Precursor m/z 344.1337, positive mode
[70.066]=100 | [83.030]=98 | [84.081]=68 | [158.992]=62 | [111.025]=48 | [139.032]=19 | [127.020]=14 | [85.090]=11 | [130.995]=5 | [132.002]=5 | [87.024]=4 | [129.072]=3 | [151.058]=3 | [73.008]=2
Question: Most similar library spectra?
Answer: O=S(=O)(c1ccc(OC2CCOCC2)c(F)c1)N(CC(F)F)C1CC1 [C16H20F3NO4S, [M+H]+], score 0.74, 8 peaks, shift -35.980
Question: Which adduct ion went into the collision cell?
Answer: [M+H]+
Question: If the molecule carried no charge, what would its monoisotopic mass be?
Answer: 343.1254
Question: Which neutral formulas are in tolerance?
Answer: C16H22FNO4S (+3.1 ppm), C17H15F2N5O (+5.7 ppm), C13H26FNO4S2 (-6.7 ppm), C14H22N3O5P (-9.6 ppm); 59 CHNOPSFCl formulas within 10 ppm
Question: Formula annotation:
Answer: C16H22FNO4S
Question: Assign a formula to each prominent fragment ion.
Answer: 158.992 C6H4FO2S+, 111.025 C6H4FO+, 84.081 C5H10N+, 83.030 C5H4F+, 70.066 C4H8N+
Question: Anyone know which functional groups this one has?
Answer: sulfonamide, benzene ring, aryl fluoride
Question: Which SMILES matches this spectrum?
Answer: O=S(=O)(c1ccc(OC2CCOCC2)c(F)c1)N(CC)C1CC1
Question: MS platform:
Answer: Bruker timsTOF Pro 2
Question: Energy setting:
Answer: 60 eV
